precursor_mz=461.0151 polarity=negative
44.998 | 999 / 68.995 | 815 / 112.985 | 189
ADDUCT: [M+HCOO]-
FORMULA: C17H15Cl2FN2O3S
SMILES: c1cc(F)cc(C(=O)N2CCN(S(=O)(=O)c3ccc(Cl)c(Cl)c3)CC2)c1
INSTRUMENT: Orbitrap ID-X
COLLISION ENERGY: NCE 60%
